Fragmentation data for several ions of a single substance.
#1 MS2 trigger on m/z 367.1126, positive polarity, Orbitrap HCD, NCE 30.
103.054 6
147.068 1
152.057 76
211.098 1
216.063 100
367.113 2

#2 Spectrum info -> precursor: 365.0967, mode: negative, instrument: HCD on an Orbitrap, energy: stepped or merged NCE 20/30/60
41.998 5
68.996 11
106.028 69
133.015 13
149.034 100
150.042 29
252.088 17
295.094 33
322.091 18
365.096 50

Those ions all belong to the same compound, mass 366.1053 from 367.1126 as [M+H]+; 366.1040 from 365.0967 as [M-H]-.
Formula: C15H13F3N6O2
Fragments: from the [M+H]+ precursor, 216.063 C10H9F3NO+, 152.057 C5H6N5O+, 103.054 C8H7+
Smiles: c1(N)nc(OCc2ccc(CNC(=O)C(F)(F)F)cc2)c2[nH]cnc2n1
